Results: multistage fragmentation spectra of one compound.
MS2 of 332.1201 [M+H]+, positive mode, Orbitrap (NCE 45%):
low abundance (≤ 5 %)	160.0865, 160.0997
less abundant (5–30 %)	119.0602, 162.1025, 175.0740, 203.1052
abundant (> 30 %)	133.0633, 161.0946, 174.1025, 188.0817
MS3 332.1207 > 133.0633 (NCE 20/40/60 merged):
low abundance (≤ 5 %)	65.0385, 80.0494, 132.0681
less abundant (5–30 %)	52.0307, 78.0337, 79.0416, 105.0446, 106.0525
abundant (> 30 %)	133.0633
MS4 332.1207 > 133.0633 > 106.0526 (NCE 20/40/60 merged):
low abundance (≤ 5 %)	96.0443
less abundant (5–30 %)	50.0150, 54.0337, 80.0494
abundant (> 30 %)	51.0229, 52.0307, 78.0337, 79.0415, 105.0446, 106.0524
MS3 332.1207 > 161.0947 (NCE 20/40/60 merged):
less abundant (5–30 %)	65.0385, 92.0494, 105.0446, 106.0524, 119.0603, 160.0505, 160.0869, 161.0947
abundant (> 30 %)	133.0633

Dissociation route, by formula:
C17H16F2N3O2+ -(C10H9F2O2)-> C7H7N3+ -(CHN)-> C6H6N2+
C17H16F2N3O2+ -(C8H5F2O2)-> C9H11N3+
Formula: C17H15F2N3O2
Smiles: CCn1c(NC(=O)COc2ccc(F)cc2F)nc2ccccc21
